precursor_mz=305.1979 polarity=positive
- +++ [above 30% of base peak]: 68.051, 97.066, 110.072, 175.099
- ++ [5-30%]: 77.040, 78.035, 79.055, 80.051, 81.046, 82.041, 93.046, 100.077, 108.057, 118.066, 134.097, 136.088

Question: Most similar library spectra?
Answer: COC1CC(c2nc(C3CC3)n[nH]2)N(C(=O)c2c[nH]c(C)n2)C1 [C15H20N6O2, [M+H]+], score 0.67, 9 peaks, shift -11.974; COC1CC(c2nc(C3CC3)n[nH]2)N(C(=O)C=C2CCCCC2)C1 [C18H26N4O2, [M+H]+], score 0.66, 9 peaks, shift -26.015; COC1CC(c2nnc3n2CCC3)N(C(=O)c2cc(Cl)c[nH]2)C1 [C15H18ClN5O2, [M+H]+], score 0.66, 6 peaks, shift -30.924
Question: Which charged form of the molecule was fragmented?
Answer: [M+H]+
Question: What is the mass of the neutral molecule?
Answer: 304.1899
Question: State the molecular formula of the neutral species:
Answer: C16H24N4O2
Question: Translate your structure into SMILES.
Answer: COC1CC(c2nc(C3CC3)n[nH]2)N(CC2=CCCOC2)C1
Question: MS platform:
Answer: Bruker timsTOF Pro 2
Question: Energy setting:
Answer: 60 eV
Question: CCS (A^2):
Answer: 173.8
